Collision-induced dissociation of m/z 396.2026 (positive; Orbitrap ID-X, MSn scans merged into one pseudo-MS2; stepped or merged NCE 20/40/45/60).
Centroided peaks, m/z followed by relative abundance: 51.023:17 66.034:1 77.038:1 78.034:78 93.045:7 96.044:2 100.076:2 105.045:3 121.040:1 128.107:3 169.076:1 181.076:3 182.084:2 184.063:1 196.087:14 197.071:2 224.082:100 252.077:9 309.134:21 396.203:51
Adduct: [M+H]+
Neutral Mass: 395.1957
Neutral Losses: C4H9NO (morpholine) to 309.134
Diagnostic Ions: 100.076 = methylene-morpholinium
Formula: C21H25N5O3
Smiles: O=C(Cn1c(=O)n(-c2ccccc2)c2ncccc21)NCCCN1CCOCC1
Name: N-[3-(MORPHOLIN-4-YL)PROPYL]-2-{2-OXO-3-PHENYL-1H,2H,3H-IMIDAZO[4,5-B]PYRIDIN-1-YL}ACETAMIDE
